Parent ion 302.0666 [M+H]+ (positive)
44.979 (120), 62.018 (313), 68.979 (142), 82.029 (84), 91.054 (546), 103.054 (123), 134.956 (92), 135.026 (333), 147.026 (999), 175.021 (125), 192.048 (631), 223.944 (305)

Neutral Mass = 301.0595
Formula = C16H15NOS2
Precursor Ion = C16H16NOS2+
Smiles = O=C1NCCC1(Sc1ccccc1)Sc1ccccc1
Instrument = Orbitrap ID-X, MSn scans merged into one pseudo-MS2
Collision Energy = merged NCE 15/20/40/60
